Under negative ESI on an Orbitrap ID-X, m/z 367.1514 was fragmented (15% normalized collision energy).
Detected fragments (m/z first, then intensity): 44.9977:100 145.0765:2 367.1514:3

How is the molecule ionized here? [M+HCOO]-
Monoisotopic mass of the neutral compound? 322.1542
Provide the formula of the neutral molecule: C17H18N6O
What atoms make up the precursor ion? C18H19N6O3-
Calc. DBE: 12
Predicted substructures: urea, benzene ring, pyridine
Putative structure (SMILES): O=C(NCCc1ccncc1)NCc1cn(-c2ccccc2)nn1
